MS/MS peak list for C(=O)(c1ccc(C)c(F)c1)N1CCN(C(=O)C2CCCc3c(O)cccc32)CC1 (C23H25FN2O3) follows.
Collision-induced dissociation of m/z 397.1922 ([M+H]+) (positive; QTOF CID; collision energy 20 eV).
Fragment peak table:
# strong, above 30% of base peak
223.1250	397.1931
# medium, 5-30%
137.0406	147.0813
